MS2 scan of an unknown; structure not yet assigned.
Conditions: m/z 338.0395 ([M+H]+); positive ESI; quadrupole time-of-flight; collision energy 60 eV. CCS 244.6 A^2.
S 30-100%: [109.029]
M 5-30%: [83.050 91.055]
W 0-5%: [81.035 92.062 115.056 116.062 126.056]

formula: C15H16BrNO3
smiles: Cc1ccc(C(=O)NC(C)(CO)c2cccc(Br)c2)o1
name: N-[2-(3-bromophenyl)-1-hydroxypropan-2-yl]-5-methylfuran-2-carboxamide
